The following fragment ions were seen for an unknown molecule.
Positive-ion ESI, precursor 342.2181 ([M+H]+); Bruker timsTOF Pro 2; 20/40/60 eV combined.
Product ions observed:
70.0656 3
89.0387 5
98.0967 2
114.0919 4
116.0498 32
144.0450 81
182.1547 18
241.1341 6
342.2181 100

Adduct [M+H]+ -> M = 342.2181 - 1.0073 = 341.2108 Da
Of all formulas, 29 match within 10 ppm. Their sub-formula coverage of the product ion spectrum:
C11H29FN7O2P +1.1 ppm, 75%
C20H27N3O2 +1.5 ppm, 100%
C15H28ClN7 +4.0 ppm, 61%
The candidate C20H27N3O2 wins on explained fragment intensity; error +1.5 ppm, RDBE 9.
Proposed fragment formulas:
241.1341 C15H17N2O+, loss of C5H11NO
182.1547 C11H20NO+, loss of C9H8N2O
144.0450 C9H6NO+, loss of C11H22N2O
116.0498 C8H6N+, loss of C12H22N2O2
114.0919 C6H12NO+, loss of C14H16N2O
70.0656 C4H8N+, loss of C16H20N2O2
Portions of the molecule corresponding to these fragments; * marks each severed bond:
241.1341 *CCC(NC(=O)c1cc2ccccn2c1)C(C)C*
182.1547 *C1CCN(CC2CCCO2)CC1C
144.0450 *C(=O)c1cc2ccccn2c1
116.0498 *c1cc2ccccn2c1
Note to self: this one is CC1CN(CC2CCCO2)CCC1NC(=O)c1cc2ccccn2c1, C20H27N3O2.
